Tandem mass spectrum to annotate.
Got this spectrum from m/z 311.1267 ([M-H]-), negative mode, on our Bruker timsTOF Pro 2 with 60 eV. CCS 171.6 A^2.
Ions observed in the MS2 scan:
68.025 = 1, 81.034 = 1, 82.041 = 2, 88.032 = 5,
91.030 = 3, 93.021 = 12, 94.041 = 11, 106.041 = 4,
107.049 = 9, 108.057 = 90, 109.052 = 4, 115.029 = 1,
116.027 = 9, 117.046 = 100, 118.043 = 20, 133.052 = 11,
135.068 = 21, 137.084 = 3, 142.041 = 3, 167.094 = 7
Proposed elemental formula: C15H16N6O2. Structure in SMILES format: COC1CC(c2ncn[nH]2)N(C(=O)c2n[nH]c3ccccc23)C1.
